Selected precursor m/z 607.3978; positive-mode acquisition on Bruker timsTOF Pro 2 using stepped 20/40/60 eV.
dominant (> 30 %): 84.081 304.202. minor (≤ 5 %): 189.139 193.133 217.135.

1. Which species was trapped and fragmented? [2M+H]+
2. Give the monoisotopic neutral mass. 303.1947
3. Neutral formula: C17H25N3O2
4. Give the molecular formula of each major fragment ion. 304.202 C17H26N3O2+, 84.081 C5H10N+
5. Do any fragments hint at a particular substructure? 84.081 = tetrahydropyridinium (piperidine type)
6. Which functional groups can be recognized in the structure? amide; secondary amine; benzene ring; piperidine
7. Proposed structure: CCN(Cc1cccc(NC(=O)C2CCCCN2)c1)C(C)=O
